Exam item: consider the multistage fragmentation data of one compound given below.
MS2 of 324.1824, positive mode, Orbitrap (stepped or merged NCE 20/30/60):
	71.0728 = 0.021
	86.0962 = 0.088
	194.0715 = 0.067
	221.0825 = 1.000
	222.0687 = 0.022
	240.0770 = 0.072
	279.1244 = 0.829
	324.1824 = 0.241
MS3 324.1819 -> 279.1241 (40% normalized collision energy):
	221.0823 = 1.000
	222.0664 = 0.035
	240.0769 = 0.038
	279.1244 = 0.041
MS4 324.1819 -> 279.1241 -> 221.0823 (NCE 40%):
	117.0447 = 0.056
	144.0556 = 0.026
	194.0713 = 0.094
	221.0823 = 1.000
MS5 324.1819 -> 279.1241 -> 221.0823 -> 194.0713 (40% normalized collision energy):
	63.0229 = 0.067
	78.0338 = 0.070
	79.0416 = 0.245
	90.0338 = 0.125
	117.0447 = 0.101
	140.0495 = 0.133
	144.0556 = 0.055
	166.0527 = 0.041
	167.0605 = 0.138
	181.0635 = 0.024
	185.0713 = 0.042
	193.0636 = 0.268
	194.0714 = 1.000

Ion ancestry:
C18H22N5O+ -(C2H7N)-> C16H15N4O+ -(C3H6O)-> C13H9N4+ -(CHN)-> C12H8N3+
ADDUCT	[M+H]+
FORMULA	C18H21N5O
SMILES	CC(CN(C)C)NC(=O)c1cccc2[nH]c(-c3ccncc3)nc12
